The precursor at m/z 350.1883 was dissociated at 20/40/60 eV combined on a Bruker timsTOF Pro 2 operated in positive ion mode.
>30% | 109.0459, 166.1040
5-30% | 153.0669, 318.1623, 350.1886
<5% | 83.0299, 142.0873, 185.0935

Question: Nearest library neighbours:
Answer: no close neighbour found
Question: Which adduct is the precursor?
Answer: [M+H]+
Question: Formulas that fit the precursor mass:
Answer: C13H28ClN7S (-1.5 ppm), C18H24FN3O3 (+2.4 ppm), C15H28ClF4NO (+4.2 ppm), C18H24F5N (-5.3 ppm), C26H23N (-5.8 ppm); 39 CHNOPSFCl formulas within 10 ppm
Question: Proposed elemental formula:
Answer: C18H24FN3O3
Question: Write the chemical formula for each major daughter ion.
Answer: 318.1623 C17H21FN3O2+, 166.1040 C10H13FN+, 109.0459 C7H6F+
Question: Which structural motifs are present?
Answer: methoxy, urea, carbamate, benzene ring, piperidine, aryl fluoride
Question: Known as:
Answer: methyl 3-({cyclopropyl[(2-fluorophenyl)methyl]carbamoyl}amino)piperidine-1-carboxylate
Question: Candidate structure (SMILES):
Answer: COC(=O)N1CCCC(NC(=O)N(Cc2ccccc2F)C2CC2)C1
